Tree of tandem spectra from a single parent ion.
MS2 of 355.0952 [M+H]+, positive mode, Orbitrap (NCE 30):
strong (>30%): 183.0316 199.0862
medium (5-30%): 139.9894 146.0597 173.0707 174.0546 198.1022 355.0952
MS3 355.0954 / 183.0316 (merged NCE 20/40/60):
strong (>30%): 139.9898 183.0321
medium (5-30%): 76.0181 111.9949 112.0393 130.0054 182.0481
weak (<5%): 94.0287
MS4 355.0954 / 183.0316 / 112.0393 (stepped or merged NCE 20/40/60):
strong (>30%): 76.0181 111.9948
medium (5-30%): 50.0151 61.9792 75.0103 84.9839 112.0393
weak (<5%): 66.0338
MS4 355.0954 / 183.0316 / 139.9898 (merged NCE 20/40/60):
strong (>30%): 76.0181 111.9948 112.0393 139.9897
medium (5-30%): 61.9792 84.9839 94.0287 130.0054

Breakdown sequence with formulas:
C18H16ClN4O2+, minus C10H8N2O gives C8H8ClN2O+, minus C2H5N gives C6H3ClNO+
Which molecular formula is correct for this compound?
C18H15ClN4O2
What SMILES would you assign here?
O=C(NCCNC(=O)c1cccnc1Cl)c1ccc2ccccc2n1
